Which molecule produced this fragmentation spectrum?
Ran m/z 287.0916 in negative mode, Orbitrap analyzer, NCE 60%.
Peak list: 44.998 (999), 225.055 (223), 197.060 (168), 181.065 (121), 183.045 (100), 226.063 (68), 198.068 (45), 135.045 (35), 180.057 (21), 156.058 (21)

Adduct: [M+HCOO]-
Neutral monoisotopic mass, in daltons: 242.0943
Product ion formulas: 225.055 C14H9O3-; 197.060 C13H9O2-; 181.065 C13H9O-
The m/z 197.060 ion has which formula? C13H9O2-
Anyone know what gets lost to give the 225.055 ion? C2H6O2
Q: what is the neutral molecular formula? C15H14O3
What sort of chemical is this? Stilbenes
Propose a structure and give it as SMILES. COc1cc(O)cc(C=Cc2cccc(O)c2)c1
What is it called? Thunalbene
From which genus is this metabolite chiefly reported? Pholidota
